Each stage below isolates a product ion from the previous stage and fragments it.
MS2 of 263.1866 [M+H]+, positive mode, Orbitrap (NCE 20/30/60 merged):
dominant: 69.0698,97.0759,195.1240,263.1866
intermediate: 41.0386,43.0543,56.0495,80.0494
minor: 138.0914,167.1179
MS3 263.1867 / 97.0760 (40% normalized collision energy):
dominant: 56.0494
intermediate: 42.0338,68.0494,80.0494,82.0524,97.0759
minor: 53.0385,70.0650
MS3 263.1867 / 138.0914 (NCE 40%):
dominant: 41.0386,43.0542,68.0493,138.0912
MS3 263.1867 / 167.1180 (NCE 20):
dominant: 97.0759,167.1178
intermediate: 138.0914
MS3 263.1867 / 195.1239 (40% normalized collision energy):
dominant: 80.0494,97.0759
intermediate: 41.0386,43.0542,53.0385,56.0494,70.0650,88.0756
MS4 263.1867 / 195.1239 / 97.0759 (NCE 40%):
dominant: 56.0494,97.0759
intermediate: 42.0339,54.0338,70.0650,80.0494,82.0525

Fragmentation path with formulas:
C14H23N4O+, minus C5H8 gives C9H15N4O+
Question: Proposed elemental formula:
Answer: C14H22N4O
Question: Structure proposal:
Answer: N1(C(=O)C(C)C)CCc2nnn(C3CC(C)C3)c2C1
